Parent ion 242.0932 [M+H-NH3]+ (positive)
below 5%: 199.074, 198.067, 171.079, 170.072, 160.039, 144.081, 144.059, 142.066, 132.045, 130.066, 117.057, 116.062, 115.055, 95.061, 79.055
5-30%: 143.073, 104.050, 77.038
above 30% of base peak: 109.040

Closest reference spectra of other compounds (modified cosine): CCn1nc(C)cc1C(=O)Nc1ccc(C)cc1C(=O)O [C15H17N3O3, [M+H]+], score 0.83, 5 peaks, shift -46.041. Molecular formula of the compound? C13H14N4O2. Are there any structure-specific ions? 77.038 = phenyl. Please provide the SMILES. Cc1ccc(C(N)=O)cc1NC(=O)c1ccnn1C. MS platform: Bruker timsTOF Pro 2. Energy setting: 40 eV. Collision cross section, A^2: 154.1.
